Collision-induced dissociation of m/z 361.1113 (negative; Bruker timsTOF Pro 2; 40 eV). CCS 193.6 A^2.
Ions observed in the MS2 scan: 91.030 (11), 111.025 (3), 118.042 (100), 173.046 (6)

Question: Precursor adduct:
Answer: [M-H]-
Question: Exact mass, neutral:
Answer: 362.1179
Question: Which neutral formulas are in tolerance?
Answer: C14H20ClF5N2O (+0.4 ppm), C16H24Cl2F4 (-1.5 ppm), C20H15FN4O2 (+1.9 ppm), C14H23ClF4N2S (-5.8 ppm), C11H19ClN8O4 (-8.8 ppm); 112 CHNOPSFCl formulas within 10 ppm
Question: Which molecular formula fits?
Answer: C20H15FN4O2
Question: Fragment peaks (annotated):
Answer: 173.046 C8H5N4O-, 118.042 C6H4N3-
Question: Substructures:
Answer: amide, benzene ring, pyridine, aryl fluoride
Question: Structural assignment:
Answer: O=C(NCc1nnc2ccccn12)c1ccc(Oc2ccc(F)cc2)cc1
